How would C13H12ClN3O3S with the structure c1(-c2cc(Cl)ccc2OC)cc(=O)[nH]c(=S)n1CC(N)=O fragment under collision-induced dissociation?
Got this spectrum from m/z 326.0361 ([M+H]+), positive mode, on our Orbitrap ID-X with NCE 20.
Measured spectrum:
|m/z (Th)|I(rel)|
|---|---|
|222.0316|9|
|281.0145|15|
|309.0092|100|
